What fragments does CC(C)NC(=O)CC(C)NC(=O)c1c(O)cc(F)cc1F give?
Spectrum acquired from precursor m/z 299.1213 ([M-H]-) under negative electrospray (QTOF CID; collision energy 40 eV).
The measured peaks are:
129.016  100
89.003  9
172.021  7
109.010  3
